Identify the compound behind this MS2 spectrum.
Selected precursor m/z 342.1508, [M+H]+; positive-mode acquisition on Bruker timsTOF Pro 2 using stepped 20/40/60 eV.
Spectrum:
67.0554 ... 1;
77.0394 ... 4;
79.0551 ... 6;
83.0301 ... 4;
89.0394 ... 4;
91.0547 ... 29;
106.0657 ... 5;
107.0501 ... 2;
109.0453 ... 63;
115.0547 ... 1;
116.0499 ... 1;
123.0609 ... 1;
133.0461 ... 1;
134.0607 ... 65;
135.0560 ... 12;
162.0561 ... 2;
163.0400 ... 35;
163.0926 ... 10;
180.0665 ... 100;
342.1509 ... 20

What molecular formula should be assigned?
C20H20FNO3
Annotation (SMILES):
O=C(O)Cc1cccc(C(=O)NC2(Cc3cccc(F)c3)CCC2)c1
